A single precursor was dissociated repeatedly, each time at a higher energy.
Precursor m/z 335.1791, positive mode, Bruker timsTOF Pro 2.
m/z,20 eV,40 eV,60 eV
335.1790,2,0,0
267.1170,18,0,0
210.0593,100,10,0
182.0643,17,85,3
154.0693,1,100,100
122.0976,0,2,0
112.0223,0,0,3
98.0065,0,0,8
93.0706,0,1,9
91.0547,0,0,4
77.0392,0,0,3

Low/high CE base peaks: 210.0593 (C10H12NO2S+) / 154.0693 (C8H12NS+).
- The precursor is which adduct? [M+H]+
- Composition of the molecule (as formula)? C18H26N2O2S
- Structural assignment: CC(C1CC1)N(C(=O)Cn1c2c(sc1=O)CCCCC2)C1CC1
